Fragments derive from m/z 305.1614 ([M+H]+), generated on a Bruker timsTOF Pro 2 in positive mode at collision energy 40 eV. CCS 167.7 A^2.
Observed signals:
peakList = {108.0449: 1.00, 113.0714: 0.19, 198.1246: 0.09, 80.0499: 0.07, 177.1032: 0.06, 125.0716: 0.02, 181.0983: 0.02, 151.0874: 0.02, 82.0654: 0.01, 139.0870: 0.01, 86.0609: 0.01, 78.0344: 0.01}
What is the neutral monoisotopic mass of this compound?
304.1535
Major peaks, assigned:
198.1246 C9H16N3O2+, 177.1032 C10H13N2O+, 113.0714 C5H9N2O+, 108.0449 C6H6NO+, 80.0499 C5H6N+
Based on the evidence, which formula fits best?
C15H20N4O3
Rings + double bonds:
8
What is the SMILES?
CCn1cc(OC2COCC2NC(=O)c2[nH]ccc2C)cn1
